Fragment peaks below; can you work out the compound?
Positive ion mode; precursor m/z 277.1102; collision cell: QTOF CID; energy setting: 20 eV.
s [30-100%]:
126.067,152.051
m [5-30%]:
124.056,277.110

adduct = [M+H]+
formula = C13H13FN4O2
name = 3-(5-fluoropyridin-3-yl)-N-(6-methyl-2-oxo-1,2-dihydropyrimidin-4-yl)propanamide
smiles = Cc1cc(NC(=O)CCc2cncc(F)c2)nc(=O)[nH]1
